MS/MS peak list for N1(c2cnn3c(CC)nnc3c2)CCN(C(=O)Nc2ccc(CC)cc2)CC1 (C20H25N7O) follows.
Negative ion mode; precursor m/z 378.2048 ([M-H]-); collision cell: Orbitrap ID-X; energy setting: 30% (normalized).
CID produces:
134.059, 999;
135.067, 190;
188.093, 94;
204.124, 834;
231.135, 721
